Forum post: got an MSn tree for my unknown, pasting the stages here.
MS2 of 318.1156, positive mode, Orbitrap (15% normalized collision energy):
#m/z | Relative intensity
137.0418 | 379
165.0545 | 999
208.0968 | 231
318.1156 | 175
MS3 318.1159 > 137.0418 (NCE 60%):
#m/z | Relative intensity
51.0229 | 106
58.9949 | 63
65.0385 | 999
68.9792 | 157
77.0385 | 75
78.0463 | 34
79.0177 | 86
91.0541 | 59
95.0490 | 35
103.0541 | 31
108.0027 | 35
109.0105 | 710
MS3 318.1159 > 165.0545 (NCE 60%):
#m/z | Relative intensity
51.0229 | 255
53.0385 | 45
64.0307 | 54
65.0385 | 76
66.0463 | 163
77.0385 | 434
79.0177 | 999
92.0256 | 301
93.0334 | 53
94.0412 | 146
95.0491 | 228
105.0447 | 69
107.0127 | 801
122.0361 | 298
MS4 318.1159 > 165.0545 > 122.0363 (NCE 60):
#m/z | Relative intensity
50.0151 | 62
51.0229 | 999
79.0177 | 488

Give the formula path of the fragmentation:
C17H20NO3S+ -(C9H11NO3)-> C8H9S+
C17H20NO3S+ -(C8H11NS)-> C9H9O3+ -(C2H3O)-> C7H6O2+
{"adduct": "[M+H]+", "formula": "C17H19NO3S", "name": "3,5-dimethoxy-N-[2-(phenylsulfanyl)ethyl]benzamide", "smiles": "COc1cc(OC)cc(C(=O)NCCSc2ccccc2)c1"}
